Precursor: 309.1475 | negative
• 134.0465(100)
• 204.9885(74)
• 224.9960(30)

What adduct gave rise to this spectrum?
[M-H]-
Neutral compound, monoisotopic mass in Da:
310.1542
Empirical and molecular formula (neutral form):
C16H18N6O
Elucidated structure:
CC(NC(=O)CCn1cnc2c(N)ncnc21)c1ccccc1
Molecule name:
3-(6-amino-9H-purin-9-yl)-N-[(1S)-1-phenylethyl]propanamide
Which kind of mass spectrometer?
Orbitrap ID-X
Which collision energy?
30% (normalized)
